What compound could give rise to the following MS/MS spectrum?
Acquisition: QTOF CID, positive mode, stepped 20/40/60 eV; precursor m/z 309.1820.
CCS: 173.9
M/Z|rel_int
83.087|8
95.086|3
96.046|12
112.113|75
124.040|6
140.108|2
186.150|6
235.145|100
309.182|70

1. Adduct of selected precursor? [M+H]+
2. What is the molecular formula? C16H24N2O4
3. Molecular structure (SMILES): CCOC(=O)C1(C(C)C)CCN(C(=O)Cc2cc(C)on2)C1
